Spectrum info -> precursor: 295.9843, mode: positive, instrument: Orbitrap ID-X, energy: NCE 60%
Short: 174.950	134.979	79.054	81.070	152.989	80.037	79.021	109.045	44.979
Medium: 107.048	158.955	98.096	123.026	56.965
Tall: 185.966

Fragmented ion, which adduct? [M+H-H2O]+. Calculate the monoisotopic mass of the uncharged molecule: 312.9884. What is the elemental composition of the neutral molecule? C11H12BrN3OS. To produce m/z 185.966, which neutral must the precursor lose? C6H6S. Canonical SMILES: OC(CCNc1ncc(Br)cn1)c1ccsc1.
